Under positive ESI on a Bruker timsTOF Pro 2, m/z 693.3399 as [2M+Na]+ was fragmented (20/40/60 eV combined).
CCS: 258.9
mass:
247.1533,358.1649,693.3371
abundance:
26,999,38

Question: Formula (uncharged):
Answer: C16H22FN5O2
Question: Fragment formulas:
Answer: 358.1649 C16H22FN5NaO2+
Question: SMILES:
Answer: Cn1c(CC2CCCCC2NC(=O)c2cc(F)c[nH]2)nn(C)c1=O
